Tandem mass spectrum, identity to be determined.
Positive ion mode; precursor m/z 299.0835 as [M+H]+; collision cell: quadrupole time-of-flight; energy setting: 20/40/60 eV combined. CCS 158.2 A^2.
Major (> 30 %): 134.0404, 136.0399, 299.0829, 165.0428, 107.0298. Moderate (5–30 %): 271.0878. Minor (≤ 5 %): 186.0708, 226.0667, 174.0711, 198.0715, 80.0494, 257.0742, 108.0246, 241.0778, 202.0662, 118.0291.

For [M+H]+ the neutral molecule weighs 299.0835 - 1.0073 = 298.0762.
53 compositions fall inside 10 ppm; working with C16H11FN2O3 (+2.9 ppm; RDBE 12).
Taking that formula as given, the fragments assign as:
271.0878 C15H12FN2O2+, loss of carbon monoxide (CO)
226.0667 C14H9FNO+, loss of C2H3NO2
198.0715 C13H9FN+, loss of C3H3NO3
186.0708 C12H9FN+, loss of C4H3NO3
134.0404 C8H5FN+, loss of C8H7NO3
107.0298 C7H4F+, loss of C9H8N2O3
80.0494 C5H6N+, loss of C11H6FNO3
Suggested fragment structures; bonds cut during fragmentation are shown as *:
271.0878 *COc1cccc(OCc2cc(F)ccc2C#N)c1N*
226.0667 *c1cccc(OCc2cc(F)ccc2C#N)c1*
134.0404 *Cc1cc(F)ccc1C#N
107.0298 *Cc1cc(F)ccc1*
Conclusion: 4-fluoro-2-{[(3-oxo-3,4-dihydro-2H-1,4-benzoxazin-5-yl)oxy]methyl}benzonitrile, C16H11FN2O3, N#Cc1ccc(F)cc1COc1cccc2c1NC(=O)CO2.
